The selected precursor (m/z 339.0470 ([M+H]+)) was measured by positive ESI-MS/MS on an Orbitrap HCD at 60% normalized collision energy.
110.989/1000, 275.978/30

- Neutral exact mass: 338.0395
- Provide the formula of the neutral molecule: C14H14N2O4S2
- Structure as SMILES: CCOC(=O)c1c(NC(=O)c2cccs2)sc(C(N)=O)c1C
- Molecule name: ethyl 5-(aminocarbonyl)-4-methyl-2-[(2-thienylcarbonyl)amino]-3-thiophenecarboxylate
